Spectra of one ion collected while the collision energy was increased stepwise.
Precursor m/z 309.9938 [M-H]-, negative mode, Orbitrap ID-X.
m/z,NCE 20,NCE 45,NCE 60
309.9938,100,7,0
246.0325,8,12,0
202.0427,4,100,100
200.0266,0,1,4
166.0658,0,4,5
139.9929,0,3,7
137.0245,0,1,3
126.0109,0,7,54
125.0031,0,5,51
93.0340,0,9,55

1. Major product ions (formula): 126.0109 C6H5ClN-; 93.0340 C6H5O-
2. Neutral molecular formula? C13H10ClNO4S
3. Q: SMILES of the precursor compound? O=C(O)c1ccc(S(=O)(=O)Nc2ccc(Cl)cc2)cc1
